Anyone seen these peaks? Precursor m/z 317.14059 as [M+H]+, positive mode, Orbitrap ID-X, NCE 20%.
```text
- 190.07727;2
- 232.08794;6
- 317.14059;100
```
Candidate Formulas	C16H17FN4O2 (-0.8 ppm), C19H16N4O (+2.9 ppm), C11H20F4N4S (-3.7 ppm), C10H23Cl2FN6 (-3.8 ppm), C11H26ClN2O4P (+4.6 ppm); 26 CHNOPSFCl formulas within 5 ppm
Formula	C16H17FN4O2
Smiles	O=C(NC1CC1)C1CN(c2ncnc3ccc(F)cc23)CCO1
